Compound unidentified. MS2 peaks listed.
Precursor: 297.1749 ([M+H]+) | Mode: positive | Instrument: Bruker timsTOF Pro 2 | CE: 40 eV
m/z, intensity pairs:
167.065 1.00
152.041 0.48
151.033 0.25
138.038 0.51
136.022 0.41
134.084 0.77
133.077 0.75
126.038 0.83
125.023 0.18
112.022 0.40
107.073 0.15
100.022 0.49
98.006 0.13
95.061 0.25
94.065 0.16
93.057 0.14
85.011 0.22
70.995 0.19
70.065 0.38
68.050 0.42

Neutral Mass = 296.1671
Formula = C14H24N4OS
Name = 2-[({2-[cyclopropyl(methyl)amino]-1,3-thiazol-4-yl}methyl)(2-methylpropyl)amino]acetamide
Smiles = CC(C)CN(CC(N)=O)Cc1csc(N(C)C2CC2)n1
